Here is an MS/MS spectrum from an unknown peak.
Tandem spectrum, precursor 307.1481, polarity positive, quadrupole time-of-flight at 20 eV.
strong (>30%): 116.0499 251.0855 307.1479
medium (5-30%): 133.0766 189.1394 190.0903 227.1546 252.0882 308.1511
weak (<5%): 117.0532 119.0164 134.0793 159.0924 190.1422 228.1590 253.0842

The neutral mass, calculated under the [M+H]+ assumption, is 307.1481 - 1.0073 = 306.1408 Da.
Only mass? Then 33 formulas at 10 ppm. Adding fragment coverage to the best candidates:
C14H16F2N6 +1.2 ppm, 74%
C16H22N2O2S +2.0 ppm, 77%
C9H19FN8OS +7.1 ppm, 58%
C7H21F2N6O3P +9.0 ppm, 57%
C16H19FN2O3 +9.3 ppm, 77%
Coverage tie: C16H22N2O2S and C16H19FN2O3. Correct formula C16H22N2O2S, mass error +2.0 ppm, RDBE 7.
Going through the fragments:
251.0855 C12H15N2O2S+, loss of butene (C4H8)
227.1546 C15H19N2+, loss of CH4O2S
189.1394 C12H17N2+, loss of C4H6O2S
133.0766 C8H9N2+, loss of C8H14O2S
116.0499 C8H6N+, loss of C8H17NO2S
Annotated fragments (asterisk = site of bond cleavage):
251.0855 *N(Cc1ccccc1C#N)C1CCS(=O)(=O)C1
189.1394 *N(Cc1ccccc1C#N)CC(C)C
133.0766 *N(*)Cc1ccccc1C#N
116.0499 *Cc1ccccc1C#N
Confirmed: S1(=O)(=O)CCC(N(Cc2ccccc2C#N)CC(C)C)C1 (C16H22N2O2S).
